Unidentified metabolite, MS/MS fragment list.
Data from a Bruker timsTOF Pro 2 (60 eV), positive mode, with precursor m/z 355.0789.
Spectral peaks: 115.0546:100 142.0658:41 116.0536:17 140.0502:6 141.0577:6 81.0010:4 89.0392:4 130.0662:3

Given [M+H]+, one obtains M = 355.0789 - 1.0073 = 354.0716 Da.
Taking C15H18N2O4S2 from the 138 candidates at 10 ppm (+2.3 ppm error, RDBE 8).
Product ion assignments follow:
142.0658 C10H8N+, loss of C5H11NO4S2
140.0502 C10H6N+, loss of C5H13NO4S2
81.0010 CH5O2S+, loss of C14H14N2O2S
Assigned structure c12ncc(C)cc1cccc2S(=O)(=O)NCC1(S(C)(=O)=O)CC1; molecular formula C15H18N2O4S2.
